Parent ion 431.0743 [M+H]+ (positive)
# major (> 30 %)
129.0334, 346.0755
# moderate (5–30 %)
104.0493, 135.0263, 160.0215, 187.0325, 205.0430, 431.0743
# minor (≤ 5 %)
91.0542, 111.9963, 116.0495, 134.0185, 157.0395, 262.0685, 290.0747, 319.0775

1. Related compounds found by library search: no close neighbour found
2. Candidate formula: C21H14N6OS2
3. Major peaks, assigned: 346.0755 C18H12N5OS+; 160.0215 C9H6NS+
4. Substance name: BTSA1
5. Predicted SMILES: O=c1c(N=Nc2nccs2)c(-c2ccccc2)[nH]n1-c1nc(-c2ccccc2)cs1
6. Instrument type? Orbitrap ID-X
7. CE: merged NCE 20/30/60
